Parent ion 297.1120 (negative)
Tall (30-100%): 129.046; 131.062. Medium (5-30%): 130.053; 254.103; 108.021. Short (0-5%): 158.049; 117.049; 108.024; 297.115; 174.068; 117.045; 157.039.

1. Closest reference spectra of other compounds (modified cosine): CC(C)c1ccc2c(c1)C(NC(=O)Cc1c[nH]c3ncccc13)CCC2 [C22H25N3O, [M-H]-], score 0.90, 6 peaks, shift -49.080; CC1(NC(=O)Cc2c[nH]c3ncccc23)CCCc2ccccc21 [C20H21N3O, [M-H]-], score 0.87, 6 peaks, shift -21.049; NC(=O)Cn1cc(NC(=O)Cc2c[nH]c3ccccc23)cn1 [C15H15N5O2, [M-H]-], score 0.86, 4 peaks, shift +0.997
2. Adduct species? [M-H]-
3. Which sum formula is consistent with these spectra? C14H14N6O2
4. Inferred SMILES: NC(=O)Cn1cc(NC(=O)Cc2c[nH]c3cnccc23)cn1
5. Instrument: Bruker timsTOF Pro 2
6. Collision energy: 40 eV
7. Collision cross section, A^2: 172.5
